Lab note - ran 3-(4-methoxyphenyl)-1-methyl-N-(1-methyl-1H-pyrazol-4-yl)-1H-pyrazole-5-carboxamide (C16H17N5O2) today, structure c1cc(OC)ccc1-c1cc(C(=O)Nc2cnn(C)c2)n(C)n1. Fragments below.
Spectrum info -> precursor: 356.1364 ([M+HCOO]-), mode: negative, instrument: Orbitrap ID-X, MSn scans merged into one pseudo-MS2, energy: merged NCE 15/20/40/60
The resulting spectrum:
52.019, 0.028 <C3H2N->; 54.035, 1.000; 95.025, 0.036 <C4H3N2O->; 96.057, 0.028 <C4H6N3->; 107.012, 0.059 <C4HN3O->; 118.030, 0.088; 122.036, 0.050 <C5H4N3O->; 187.088, 0.050 <C11H11N2O->; 310.130, 0.862 <C16H16N5O2->
